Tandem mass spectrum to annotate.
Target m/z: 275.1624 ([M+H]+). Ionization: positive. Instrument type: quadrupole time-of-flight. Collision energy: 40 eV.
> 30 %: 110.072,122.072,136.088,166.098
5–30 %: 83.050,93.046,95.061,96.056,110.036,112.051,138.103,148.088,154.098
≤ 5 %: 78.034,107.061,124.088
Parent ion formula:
C13H19N6O+
Determine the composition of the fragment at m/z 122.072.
C6H8N3+
What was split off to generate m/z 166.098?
C5H7N3
Which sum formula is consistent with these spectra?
C13H18N6O
How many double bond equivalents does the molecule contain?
8
Notes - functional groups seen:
pyrimidine
SMILES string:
c1(NCC2CCOC2c2nnc(C)[nH]2)ccnc(C)n1
